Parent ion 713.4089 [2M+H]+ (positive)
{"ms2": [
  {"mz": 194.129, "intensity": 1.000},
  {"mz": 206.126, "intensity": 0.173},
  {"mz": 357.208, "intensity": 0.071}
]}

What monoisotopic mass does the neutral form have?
356.2012
Assigned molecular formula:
C20H25FN4O
How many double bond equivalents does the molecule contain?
10
Canonical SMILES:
CN1C(=O)CCC(CNC2CCc3c(F)cccc32)C1c1cnn(C)c1
Instrument:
Bruker timsTOF Pro 2
Which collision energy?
40 eV
Collision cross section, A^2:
266.4
